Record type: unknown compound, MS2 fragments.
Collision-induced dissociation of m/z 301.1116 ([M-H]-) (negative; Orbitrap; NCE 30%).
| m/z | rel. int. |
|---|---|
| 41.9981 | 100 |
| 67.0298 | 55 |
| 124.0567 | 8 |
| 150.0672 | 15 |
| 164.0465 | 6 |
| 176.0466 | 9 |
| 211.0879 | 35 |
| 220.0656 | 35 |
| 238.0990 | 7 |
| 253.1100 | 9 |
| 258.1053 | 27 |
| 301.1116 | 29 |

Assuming [M-H]-, what neutral mass results? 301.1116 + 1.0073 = 302.1189 Da.
20 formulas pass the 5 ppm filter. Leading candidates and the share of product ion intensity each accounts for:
C12H16F2N4O3 -0.6 ppm, 100%
C7H17ClF2N8O +2.3 ppm, 93%
C15H15FN4O2 +3.2 ppm, 100%
C8H23N4O4PS +3.7 ppm, 91%
Tied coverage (C15H15FN4O2 / C12H16F2N4O3). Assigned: C15H15FN4O2 | +3.2 ppm | RDBE 10
Interpreting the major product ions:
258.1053 C14H13FN3O-, loss of isocyanic acid (CHNO)
253.1100 C14H13N4O-, loss of CHFO
238.0990 C14H12N3O-, loss of CH2FNO
220.0656 C11H9FN2O2-, loss of C4H5N2
176.0466 C8H6N3O2-, loss of C7H8FN
150.0672 C7H8N3O-, loss of C8H6FNO
124.0567 C7H7FN-, loss of C8H7N3O2
67.0298 C3H3N2-, loss of C12H11FN2O2
41.9981 CNO-, loss of C14H14FN3O; cyanate
The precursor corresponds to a C15H15FN4O2 species with structure Cc1ccc(F)c(N2C(=O)NC(C)(Cn3cccn3)C2=O)c1.
Exact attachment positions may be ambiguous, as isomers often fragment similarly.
